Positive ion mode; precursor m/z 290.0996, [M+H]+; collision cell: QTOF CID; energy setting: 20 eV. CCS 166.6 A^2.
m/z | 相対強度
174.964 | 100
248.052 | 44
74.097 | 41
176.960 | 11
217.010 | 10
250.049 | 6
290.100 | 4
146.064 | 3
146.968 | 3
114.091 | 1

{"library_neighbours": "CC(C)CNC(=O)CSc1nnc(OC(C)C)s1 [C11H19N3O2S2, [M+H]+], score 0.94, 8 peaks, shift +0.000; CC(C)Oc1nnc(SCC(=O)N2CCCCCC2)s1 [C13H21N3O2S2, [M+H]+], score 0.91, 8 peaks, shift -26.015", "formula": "C11H19N3O2S2", "rdbe": "4", "smiles": "CCN(CC)C(=O)CSc1nnc(OC(C)C)s1"}
